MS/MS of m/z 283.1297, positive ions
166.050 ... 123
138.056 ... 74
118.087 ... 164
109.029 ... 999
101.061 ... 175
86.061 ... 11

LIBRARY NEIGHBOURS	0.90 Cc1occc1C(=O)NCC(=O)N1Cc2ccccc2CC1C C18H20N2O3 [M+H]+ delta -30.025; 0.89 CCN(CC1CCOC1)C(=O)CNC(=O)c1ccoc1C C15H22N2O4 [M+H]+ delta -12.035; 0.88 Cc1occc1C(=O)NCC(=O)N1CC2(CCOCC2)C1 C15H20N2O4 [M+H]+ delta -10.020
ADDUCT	[M+H]+
FORMULA	C13H18N2O5
SMILES	COC(=O)CCCNC(=O)CNC(=O)c1ccoc1C
INSTRUMENT	Bruker timsTOF Pro 2
COLLISION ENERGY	20/40/60 eV combined
